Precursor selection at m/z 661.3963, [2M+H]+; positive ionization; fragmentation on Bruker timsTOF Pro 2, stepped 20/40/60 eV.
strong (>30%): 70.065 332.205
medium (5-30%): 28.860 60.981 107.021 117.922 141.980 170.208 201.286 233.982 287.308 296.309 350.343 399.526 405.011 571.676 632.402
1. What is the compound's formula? C19H26N2O3
2. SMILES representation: COC(=O)NCc1ccc(NC(=O)C2C(C=C(C)C)C2(C)C)cc1
